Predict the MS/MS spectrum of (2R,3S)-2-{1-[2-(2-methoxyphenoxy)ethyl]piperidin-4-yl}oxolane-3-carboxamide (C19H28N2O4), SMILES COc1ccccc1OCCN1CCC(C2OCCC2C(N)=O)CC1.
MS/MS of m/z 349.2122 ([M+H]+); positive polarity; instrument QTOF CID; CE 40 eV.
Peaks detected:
Intense (30-100%) | 349.2136, 225.1610, 211.1450, 154.1234, 84.0814
Moderate (5-30%) | 332.1865, 208.1341, 194.1186, 182.1547, 182.1182, 180.1392, 180.1027, 170.1180, 170.1058, 153.0791, 152.1076, 151.0759, 135.0811, 122.0973, 112.0763
CCS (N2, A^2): 182.7
